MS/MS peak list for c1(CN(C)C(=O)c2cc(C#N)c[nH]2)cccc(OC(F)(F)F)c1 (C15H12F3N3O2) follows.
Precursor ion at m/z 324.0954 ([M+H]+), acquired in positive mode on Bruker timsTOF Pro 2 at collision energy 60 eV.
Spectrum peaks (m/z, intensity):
68.995 234
78.047 51
83.029 608
89.039 81
106.042 29
109.045 999
127.037 24
175.037 352
